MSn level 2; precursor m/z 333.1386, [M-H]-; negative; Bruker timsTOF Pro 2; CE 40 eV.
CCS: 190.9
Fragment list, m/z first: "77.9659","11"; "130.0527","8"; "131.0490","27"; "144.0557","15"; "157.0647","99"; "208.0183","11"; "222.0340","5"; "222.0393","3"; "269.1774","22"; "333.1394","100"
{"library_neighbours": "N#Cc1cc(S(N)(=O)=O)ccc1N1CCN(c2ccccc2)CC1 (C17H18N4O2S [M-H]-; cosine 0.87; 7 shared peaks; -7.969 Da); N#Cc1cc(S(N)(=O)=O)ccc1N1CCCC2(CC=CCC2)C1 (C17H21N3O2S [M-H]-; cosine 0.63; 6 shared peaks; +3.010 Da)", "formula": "C16H22N4O2S", "fragments": "222.0340 C9H8N3O2S-; 208.0183 C8H6N3O2S-; 130.0527 C8H6N2-; 77.9659 NO2S-", "rdbe": "8", "smiles": "N#Cc1cc(S(N)(=O)=O)ccc1N1CCC(N2CCCC2)CC1"}
